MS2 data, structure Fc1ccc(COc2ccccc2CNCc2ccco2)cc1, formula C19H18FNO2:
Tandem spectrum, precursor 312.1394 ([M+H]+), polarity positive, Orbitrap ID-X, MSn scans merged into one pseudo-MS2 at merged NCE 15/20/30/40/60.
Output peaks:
m/z (Th)	53.0384	57.0135	63.0229	81.0333	83.0290	109.0446	215.0870
Height	0.03	0.04	0.02	0.18	0.09	1.00	0.44
ann	C4H5+	-	C5H3+	C5H5O+	-	C7H6F+	C14H12FO+
